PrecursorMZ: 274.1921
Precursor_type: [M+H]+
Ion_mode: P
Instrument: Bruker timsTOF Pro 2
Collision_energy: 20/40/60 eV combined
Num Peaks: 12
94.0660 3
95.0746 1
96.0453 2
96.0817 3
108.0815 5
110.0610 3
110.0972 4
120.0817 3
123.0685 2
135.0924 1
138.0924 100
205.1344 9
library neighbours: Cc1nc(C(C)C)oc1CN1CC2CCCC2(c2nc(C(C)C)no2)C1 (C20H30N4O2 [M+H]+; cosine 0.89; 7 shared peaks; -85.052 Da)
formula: C16H23N3O
smiles: c1(CN2CCCC2c2ccc[nH]2)oc(C(C)C)nc1C
name: 4-methyl-2-(propan-2-yl)-5-{[2-(1H-pyrrol-2-yl)pyrrolidin-1-yl]methyl}-1,3-oxazole
